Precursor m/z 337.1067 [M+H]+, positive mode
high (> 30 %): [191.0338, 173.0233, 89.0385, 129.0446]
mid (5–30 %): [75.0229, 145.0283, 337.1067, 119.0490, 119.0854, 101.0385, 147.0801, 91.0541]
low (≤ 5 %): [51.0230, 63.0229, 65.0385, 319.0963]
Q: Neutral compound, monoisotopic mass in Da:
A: 336.0998
Q: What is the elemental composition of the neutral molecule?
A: C20H16O5
Q: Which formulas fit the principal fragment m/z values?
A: 191.0338 C10H7O4+; 173.0233 C10H5O3+; 145.0283 C9H5O2+; 119.0490 C8H7O+; 89.0385 C7H5+
Q: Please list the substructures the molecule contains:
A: ester; ketone; benzene ring
Q: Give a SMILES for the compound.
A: Cc1ccc(C(=O)COC(=O)c2cc3ccccc3oc2=O)cc1C
Q: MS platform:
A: Orbitrap ID-X, MSn scans merged into one pseudo-MS2
Q: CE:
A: NCE 15/20/40/60 merged
